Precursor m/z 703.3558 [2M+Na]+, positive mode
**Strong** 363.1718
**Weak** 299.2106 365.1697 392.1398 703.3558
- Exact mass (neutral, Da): 340.1821
- Candidate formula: C17H28N2O3S
- MS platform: Bruker timsTOF Pro 2
- Energy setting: stepped 20/40/60 eV
- Collision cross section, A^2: 256.7
